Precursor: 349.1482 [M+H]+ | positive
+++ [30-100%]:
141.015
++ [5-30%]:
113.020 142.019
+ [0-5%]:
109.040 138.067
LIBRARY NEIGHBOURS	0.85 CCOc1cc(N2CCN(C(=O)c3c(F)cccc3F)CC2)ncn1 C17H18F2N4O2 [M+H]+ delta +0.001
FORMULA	C17H18F2N4O2
PRECURSOR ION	C17H19F2N4O2+
FRAGMENTS	141.015 C7H3F2O+; 138.067 C6H8N3O+; 113.020 C6H3F2+; 109.040 C5H5N2O+
GROUPS	amide; methoxy; benzene ring; pyrimidine; aryl fluoride
SMILES	n1c(OC)ccnc1N1CCCN(C(=O)c2c(F)cccc2F)CC1
INSTRUMENT	Bruker timsTOF Pro 2
COLLISION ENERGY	60 eV
CCS	169.9
